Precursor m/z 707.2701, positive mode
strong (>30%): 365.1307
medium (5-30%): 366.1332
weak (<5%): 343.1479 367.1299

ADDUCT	[2M+Na]+
FORMULA	C19H22N2O2S
INSTRUMENT	Bruker timsTOF Pro 2
COLLISION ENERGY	40 eV
CCS	258.4
